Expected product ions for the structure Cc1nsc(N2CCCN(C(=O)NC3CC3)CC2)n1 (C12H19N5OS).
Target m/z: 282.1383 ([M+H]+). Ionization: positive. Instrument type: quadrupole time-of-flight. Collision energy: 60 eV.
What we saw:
128.028=100% [C4H6N3S+]|101.018=78% [C3H5N2S+]|87.002=64% [C2H3N2S+]|113.017=58% [C4H5N2S+]|74.007=47%|
86.006=46%|142.044=43% [C5H8N3S+]|115.033=37%|88.022=36%|84.081=19% [C5H10N+]|
126.013=18% [C4H4N3S+]|156.060=18% [C6H10N3S+]|102.038=15%|110.072=14% [C5H8N3+]|116.030=14% [C3H6N3S+]|
71.991=13%
Collision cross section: 155.9
